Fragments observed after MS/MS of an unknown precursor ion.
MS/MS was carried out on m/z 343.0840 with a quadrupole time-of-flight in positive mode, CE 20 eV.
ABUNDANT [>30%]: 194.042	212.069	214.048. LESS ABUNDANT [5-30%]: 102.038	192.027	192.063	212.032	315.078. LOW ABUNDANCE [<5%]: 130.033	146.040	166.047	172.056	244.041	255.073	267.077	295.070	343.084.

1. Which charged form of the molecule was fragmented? [M+H]+
2. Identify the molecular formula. C14H13F3N4OS
3. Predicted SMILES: n1(-c2ccccc2C(F)(F)F)cc(C(=O)N2CCSCC2)nn1
